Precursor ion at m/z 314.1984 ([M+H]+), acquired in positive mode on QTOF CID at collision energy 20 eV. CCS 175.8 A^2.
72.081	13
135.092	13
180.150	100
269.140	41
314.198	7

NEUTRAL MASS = 313.1903
CANDIDATE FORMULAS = C14H24FN5O2 (-0.9 ppm), C17H23N5O (+2.8 ppm), C11H25F2N5O3 (-4.5 ppm); 16 CHNOPSFCl formulas within 10 ppm
FORMULA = C17H23N5O
FRAGMENTS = 269.140 C15H17N4O+, 180.150 C10H18N3+, 135.092 C8H11N2+, 72.081 C4H10N+
NEUTRAL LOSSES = C2H7N (dimethylamine or ethylamine) to 269.140
GROUPS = tertiary amine; urea; pyridine
SMILES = C(NC(=O)N(CCN(C)C)Cc1cccnc1)c1cccnc1
